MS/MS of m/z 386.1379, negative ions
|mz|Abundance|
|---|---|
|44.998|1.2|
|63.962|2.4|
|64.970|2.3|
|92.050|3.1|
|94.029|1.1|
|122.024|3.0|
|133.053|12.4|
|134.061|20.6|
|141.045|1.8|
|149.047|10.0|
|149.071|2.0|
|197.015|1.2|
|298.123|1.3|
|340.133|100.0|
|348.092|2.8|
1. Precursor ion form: [M+HCOO]-
2. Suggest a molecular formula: C15H23N3O4S
3. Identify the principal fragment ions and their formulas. 340.133 C15H22N3O4S-; 134.061 C8H8NO-; 133.053 C8H7NO-; 92.050 C6H6N-
4. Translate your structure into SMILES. CC(=O)Nc1ccc(S(=O)(=O)NCCCN2CCOCC2)cc1
5. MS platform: Orbitrap ID-X, MSn scans merged into one pseudo-MS2
6. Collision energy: merged NCE 15/20/40/60
